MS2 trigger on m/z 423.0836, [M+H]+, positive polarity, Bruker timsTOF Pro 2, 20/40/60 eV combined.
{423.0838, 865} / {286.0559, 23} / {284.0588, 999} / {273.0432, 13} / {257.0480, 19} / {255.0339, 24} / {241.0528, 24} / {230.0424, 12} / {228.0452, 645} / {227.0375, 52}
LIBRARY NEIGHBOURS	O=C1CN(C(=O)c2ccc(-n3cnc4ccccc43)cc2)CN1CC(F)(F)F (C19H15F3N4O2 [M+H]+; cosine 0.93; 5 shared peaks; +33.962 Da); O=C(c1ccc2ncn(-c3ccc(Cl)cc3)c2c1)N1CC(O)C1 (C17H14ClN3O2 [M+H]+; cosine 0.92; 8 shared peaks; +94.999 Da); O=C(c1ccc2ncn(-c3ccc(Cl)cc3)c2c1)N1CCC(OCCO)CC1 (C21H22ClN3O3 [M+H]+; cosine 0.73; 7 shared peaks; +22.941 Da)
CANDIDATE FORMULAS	C19H14ClF3N4O2 (+1.4 ppm), C19H19FN2O4S2 (-1.7 ppm), C14H28ClO6PS2 (+2.3 ppm), C20H7FN10O (-5.9 ppm), C18H24ClFO4S2 (-6.0 ppm); 291 CHNOPSFCl formulas within 10 ppm
FORMULA	C19H14ClF3N4O2
PRECURSOR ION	C19H15ClF3N4O2+
FRAGMENTS	284.0588 C15H11ClN3O+
GROUPS	amide, lactam, benzene ring, imidazole, trifluoromethyl, aryl chloride
SMILES	O=C1CN(C(=O)c2ccc3ncn(-c4ccc(Cl)cc4)c3c2)CN1CC(F)(F)F
